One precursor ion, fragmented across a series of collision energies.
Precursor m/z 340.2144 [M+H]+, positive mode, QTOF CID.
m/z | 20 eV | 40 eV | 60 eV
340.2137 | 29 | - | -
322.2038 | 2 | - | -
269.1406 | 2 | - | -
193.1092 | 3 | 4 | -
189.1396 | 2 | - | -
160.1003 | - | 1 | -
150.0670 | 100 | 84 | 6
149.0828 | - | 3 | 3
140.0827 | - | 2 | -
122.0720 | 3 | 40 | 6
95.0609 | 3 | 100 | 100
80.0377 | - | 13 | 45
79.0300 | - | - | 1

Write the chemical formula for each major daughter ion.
150.0670 C7H8N3O+; 122.0720 C6H8N3+; 80.0377 C4H4N2+
Deduce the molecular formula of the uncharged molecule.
C19H25N5O
Q: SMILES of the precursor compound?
CCC1CN(c2ccccc2)CCN1C(=O)c1cnc(N(C)C)cn1
